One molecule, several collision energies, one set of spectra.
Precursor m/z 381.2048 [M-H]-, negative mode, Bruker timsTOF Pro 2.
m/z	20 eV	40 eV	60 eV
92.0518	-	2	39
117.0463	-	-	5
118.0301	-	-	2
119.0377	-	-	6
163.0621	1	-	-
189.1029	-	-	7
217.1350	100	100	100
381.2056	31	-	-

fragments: 217.1350 C13H17N2O-; 92.0518 C6H6N-
formula: C20H26N6O2
smiles: O=C(Nc1ccc(C(=O)N2CCCCCC2)cc1)NC1CCCn2ncnc21
